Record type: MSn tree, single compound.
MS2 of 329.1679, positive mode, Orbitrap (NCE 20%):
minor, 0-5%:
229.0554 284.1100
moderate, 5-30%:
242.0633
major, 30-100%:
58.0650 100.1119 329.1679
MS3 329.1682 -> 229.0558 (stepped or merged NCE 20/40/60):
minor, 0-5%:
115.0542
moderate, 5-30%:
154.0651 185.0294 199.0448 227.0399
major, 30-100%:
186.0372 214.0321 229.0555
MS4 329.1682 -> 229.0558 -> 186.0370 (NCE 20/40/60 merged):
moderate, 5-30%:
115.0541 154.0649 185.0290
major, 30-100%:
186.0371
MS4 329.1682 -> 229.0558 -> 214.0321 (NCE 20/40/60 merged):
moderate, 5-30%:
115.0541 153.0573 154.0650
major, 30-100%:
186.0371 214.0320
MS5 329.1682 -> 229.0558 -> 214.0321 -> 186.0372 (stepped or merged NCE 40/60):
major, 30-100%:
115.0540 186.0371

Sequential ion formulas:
C19H25N2OS+ -(C6H14N)-> C13H11NOS+ -(C2H3O)-> C11H8NS+
C19H25N2OS+ -(C6H14N)-> C13H11NOS+ -(CH3)-> C12H8NOS+ -(CO)-> C11H8NS+
Q: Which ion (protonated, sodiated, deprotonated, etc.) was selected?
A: [M+H]+
Q: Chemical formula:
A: C19H24N2OS
Q: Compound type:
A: Organoheterocyclic compounds > Benzothiazines > Phenothiazines
Q: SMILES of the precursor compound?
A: COc1ccc2c(c1)N(CC(C)CN(C)C)c1ccccc1S2
Q: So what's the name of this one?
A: Levomepromazine
